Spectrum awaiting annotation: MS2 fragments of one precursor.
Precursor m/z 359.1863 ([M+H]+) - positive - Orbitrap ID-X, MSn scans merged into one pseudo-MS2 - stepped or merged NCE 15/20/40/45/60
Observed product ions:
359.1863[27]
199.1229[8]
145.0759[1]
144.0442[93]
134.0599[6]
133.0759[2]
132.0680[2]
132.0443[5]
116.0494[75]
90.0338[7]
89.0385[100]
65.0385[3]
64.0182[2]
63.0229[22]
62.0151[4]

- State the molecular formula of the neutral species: C22H22N4O
- What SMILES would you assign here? Cc1cc(C#N)ccc1C(=O)N1CCC(Cc2nc3ccccc3[nH]2)CC1
